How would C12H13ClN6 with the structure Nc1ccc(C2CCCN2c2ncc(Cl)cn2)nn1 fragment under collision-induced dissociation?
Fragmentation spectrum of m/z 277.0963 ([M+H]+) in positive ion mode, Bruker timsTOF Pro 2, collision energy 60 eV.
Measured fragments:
Big peaks, above 30% of base peak: 112.9904 [C4H2ClN2+], 133.0638 [C7H7N3+], 142.0170 [C5H5ClN3+]
Mid-size peaks, 5-30%: 77.0388, 78.0341, 85.9793, 104.0498 [C7H6N+], 106.0526 [C6H6N2+], 107.0479 [C5H5N3+], 115.0059 [C4H4ClN2+], 119.0604 [C7H7N2+], 131.0607 [C8H7N2+], 132.0585, 146.0716 [C8H8N3+], 148.0872 [C8H10N3+]
Collision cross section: 160.2
